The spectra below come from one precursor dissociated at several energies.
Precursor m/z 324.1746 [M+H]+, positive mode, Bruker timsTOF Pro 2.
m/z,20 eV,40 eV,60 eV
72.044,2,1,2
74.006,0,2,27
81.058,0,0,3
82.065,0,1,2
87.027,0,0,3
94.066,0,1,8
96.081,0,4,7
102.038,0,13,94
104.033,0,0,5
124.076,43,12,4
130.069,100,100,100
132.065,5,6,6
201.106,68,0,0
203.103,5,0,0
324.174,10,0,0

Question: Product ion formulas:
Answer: 201.106 C9H17N2OS+, 130.069 C6H12NS+, 124.076 C7H10NO+, 102.038 C4H8NS+, 74.006 C2H4NS+
Question: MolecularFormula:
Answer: C16H25N3O2S
Question: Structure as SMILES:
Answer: CC(C(=O)N1CCOCC1c1cccn1C)N1CCSCC1
